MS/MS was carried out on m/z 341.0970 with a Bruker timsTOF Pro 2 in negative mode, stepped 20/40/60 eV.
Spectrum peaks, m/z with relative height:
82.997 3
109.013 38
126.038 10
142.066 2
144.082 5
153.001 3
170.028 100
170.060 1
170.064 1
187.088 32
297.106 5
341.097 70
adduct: [M-H]-
formula: C18H18N2O3S
smiles: Cc1cccc2c(CC(=O)NC(CC(=O)O)c3cccs3)c[nH]c12
name: 3-[2-(7-methyl-1H-indol-3-yl)acetamido]-3-(thiophen-2-yl)propanoic acid
